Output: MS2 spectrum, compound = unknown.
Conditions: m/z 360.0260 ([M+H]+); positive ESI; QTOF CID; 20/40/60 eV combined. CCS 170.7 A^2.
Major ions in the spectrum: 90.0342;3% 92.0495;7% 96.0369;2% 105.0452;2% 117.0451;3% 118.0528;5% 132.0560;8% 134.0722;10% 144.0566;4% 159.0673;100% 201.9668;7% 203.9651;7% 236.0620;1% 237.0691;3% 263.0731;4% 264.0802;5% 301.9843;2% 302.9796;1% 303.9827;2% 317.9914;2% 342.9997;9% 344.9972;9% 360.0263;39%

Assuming [M+H]+, subtracting the adduct gives 360.0260 - 1.0073 = 359.0187 Da for the neutral.
Elemental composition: C15H11BrFN5, +1.5 ppm, RDBE 12.
The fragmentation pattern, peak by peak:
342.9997 C15H9BrFN4+, loss of ammonia (H3N)
264.0802 C15H9FN4+, loss of BrH3N
263.0731 C15H8FN4+, loss of BrH4N
237.0691 C14H8FN3+, loss of CH4BrN2
201.9668 C7H6BrFN+, loss of C8H6N4
159.0673 C8H7N4+, loss of C7H5BrFN
144.0566 C8H6N3+, loss of C7H6BrFN2
Substructure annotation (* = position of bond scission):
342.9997 *C1=Nc2nc3ccccc3n2C(c2ccc(F)c(Br)c2)N1
264.0802 *C1=Nc2nc3ccccc3n2C(c2ccc(F)c(*)c2)N1
263.0731 *C1=Nc2nc3ccccc3n2C(c2ccc(F)c(*)c2)N1
201.9668 *NC(*)c1ccc(F)c(Br)c1
Thus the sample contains 13-(3-bromo-4-fluorophenyl)-1,8,10,12-tetraazatricyclo[7.4.0.0,2,7]trideca-2,4,6,8,10-pentaen-11-amine (C15H11BrFN5), drawn as NC1=Nc2nc3ccccc3n2C(c2ccc(F)c(Br)c2)N1.
